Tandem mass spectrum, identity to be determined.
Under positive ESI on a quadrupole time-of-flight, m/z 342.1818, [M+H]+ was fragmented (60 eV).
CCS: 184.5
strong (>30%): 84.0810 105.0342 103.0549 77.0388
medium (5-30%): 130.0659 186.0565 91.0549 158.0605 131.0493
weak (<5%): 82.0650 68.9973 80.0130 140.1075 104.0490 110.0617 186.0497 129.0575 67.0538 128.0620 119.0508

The [M+H]+ assignment implies a neutral mass of 342.1818 - 1.0073 = 341.1745 Da.
formula_candidates=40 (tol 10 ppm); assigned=C19H23N3O3; error=+1.7 ppm; rdbe=10
Here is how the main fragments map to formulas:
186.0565 C11H8NO2+, loss of C8H16N2O
158.0605 C10H8NO+, loss of C9H16N2O2
130.0659 C9H8N+, loss of C10H16N2O3
105.0342 C7H5O+, loss of C12H19N3O2
84.0810 C5H10N+, loss of C14H14N2O3; tetrahydropyridinium (piperidine type)
82.0650 C5H8N+, loss of C14H16N2O3
77.0388 C6H5+, loss of C13H19N3O3; phenyl
Correct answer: C1CCC(NC(=O)CC)CN1C(=O)Cc1cc(-c2ccccc2)on1 with formula C19H23N3O3
